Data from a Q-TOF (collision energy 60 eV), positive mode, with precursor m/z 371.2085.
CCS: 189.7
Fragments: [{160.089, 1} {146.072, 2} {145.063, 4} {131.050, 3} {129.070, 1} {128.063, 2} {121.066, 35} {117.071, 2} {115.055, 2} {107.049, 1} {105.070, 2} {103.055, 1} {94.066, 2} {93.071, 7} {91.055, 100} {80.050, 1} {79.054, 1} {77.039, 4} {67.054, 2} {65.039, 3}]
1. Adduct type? [M+H]+
2. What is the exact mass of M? 370.2005
3. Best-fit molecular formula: C20H26N4O3
4. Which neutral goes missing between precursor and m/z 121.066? C12H18N4O2
5. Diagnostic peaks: 77.039 = phenyl
6. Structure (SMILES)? COc1ccccc1C1(CNC(=O)c2cn(CC3(C)COC3)nn2)CCC1
